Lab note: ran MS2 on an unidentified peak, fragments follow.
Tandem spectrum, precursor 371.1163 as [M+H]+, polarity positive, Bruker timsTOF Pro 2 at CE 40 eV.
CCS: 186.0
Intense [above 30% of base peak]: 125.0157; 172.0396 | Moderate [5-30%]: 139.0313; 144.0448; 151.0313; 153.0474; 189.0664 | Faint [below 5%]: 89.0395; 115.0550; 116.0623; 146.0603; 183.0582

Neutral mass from [M+H]+: 371.1163 - 1.0073 = 370.1090 Da.
Considering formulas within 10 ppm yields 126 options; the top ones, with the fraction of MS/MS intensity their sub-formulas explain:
C15H16F2N4O5 +0.4 ppm, 100%
C20H19ClN2O3 +1.6 ppm, 100%
C19H19N2O4P +2.1 ppm, 100%
C20H19ClN2O3 and C15H16F2N4O5 explain the fragments about equally well. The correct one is C20H19ClN2O3 (+1.6 ppm, RDBE 12).
MS2 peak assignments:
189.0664 C10H9N2O2+, loss of C10H11ClO
172.0396 C10H6NO2+, loss of C10H14ClNO
151.0313 C9H8Cl+, loss of C11H12N2O3
139.0313 C8H8Cl+, loss of C12H12N2O3
125.0157 C7H6Cl+, loss of C13H14N2O3; chlorobenzyl
Hence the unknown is COCCC(NC(=O)c1c[nH]c(=O)c2ccccc12)c1ccc(Cl)cc1, corresponding to C20H19ClN2O3.
